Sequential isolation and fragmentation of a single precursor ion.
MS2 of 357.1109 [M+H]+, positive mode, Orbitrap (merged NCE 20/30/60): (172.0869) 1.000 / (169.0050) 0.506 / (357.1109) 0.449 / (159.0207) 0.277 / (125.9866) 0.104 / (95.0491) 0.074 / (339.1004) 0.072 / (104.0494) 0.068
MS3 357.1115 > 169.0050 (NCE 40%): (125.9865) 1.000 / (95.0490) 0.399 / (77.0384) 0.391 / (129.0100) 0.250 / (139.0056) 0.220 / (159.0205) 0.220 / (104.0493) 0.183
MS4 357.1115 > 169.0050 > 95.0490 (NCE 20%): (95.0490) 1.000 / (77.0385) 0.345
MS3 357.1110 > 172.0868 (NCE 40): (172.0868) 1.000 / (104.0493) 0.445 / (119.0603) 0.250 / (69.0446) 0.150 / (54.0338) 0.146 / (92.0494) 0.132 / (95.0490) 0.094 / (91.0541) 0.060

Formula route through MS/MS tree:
C18H18ClN4O2+ -(C10H12N4)-> C8H6ClO2+
C18H18ClN4O2+ -(C8H8ClNO2)-> C10H10N3+
1. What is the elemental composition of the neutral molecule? C18H17ClN4O2
2. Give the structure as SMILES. C(CNC(=O)c1cc(Cl)cc(OC)c1)c1nc(-c2ccccc2)n[nH]1
